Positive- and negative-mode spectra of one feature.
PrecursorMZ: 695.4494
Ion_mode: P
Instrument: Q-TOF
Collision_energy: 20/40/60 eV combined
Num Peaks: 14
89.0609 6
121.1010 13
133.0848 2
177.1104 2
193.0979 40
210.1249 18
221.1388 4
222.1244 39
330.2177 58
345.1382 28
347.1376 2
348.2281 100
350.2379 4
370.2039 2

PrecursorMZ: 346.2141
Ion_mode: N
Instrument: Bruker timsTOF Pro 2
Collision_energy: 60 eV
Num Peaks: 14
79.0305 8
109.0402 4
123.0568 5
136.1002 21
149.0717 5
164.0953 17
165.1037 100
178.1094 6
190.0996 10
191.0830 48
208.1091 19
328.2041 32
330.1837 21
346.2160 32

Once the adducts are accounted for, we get 347.2211 from 695.4494 as [2M+H]+, 347.2214 from 346.2141 as [M-H]-.
What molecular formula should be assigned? C19H29N3O3. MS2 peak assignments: from the [2M+H]+ precursor, 348.2281 C19H30N3O3+; 330.2177 C19H28N3O2+; 222.1244 C11H16N3O2+; 210.1249 C10H16N3O2+; 193.0979 C10H13N2O2+. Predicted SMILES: Cc1nc(C(C)(C)C)[nH]c(=O)c1C(=O)N1CCC2(O)CCCCC2C1. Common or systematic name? 5-(4a-hydroxy-decahydroisoquinoline-2-carbonyl)-2-tert-butyl-6-methyl-3,4-dihydropyrimidin-4-one.
